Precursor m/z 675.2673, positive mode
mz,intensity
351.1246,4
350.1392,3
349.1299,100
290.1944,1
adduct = [2M+Na]+
neutral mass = 326.1397
formula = C16H23ClN2O3
instrument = Bruker timsTOF Pro 2
collision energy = 20/40/60 eV combined
ccs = 253.7
